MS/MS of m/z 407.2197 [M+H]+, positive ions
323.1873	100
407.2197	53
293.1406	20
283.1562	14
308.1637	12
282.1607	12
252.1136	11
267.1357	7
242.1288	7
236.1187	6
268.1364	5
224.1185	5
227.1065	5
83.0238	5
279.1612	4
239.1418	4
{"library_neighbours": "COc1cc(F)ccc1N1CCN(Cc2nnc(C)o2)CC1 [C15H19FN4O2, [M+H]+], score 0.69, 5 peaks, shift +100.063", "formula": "C22H26N6O2", "smiles": "CCC(Nc1cc(C)nc2c(-c3ccc(OC)cc3C)c(C)nn12)c1nc(C)no1", "name": "Verucerfont", "instrument": "Orbitrap ID-X", "collision_energy": "stepped or merged NCE 20/45/60"}
